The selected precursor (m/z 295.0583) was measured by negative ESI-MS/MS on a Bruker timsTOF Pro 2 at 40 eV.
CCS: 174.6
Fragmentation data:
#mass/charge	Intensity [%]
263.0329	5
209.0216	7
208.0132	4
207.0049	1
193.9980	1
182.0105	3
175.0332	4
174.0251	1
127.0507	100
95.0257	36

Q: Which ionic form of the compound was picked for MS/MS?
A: [M-H]-
Q: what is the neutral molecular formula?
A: C13H16N2O2S2
Q: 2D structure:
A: COCCC(=O)Nc1nc(-c2ccc(C)s2)c(C)s1
